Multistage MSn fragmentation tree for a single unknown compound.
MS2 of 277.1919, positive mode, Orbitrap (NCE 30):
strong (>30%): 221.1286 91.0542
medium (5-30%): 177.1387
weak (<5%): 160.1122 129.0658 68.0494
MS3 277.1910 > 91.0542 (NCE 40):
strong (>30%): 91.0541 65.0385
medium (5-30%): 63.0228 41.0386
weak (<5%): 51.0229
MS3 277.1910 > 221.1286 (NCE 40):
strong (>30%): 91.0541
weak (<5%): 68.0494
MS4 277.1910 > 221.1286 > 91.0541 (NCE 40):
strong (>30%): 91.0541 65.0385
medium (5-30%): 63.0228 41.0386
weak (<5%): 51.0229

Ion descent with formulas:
C16H25N2O2+ -(C9H18N2O2)-> C7H7+
C16H25N2O2+ -(C4H8)-> C12H17N2O2+ -(C5H10N2O2)-> C7H7+
adduct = [M+H]+
formula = C16H24N2O2
smiles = CC(C)(C)OC(=O)NC1CCN(Cc2ccccc2)C1
